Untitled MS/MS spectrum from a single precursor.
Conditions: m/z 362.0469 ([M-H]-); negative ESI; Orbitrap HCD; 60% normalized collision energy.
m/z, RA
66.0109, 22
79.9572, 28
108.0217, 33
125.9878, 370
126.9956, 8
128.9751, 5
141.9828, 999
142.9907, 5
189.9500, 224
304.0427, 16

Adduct [M-H]- -> M = 362.0469 + 1.0073 = 363.0542 Da
62 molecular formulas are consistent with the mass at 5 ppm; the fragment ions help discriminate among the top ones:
C13H18NO7PS 0.0 ppm, 100%
C12H20ClF2NO3S2 +0.2 ppm, 100%
C14H18ClNO6S -0.4 ppm, 100%
C9H15F2N3O8S -1.7 ppm, 100%
C10H19FNO8PS -3.1 ppm, 100%
Fragment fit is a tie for C14H18ClNO6S and C13H18NO7PS. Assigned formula C14H18ClNO6S (-0.4 ppm, RDBE 6).
Top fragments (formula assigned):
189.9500 C6H3ClO3S-, loss of C8H14NO3
125.9878 C6H3ClO-, loss of C8H14NO5S
Matched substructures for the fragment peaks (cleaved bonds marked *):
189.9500 *Oc1ccc(S(*)(=O)=O)cc1Cl
125.9878 *Oc1ccc(*)cc1Cl
Confirmed: COC1CC(N(C)S(=O)(=O)c2ccc(OCC(=O)O)c(Cl)c2)C1 (C14H18ClNO6S).
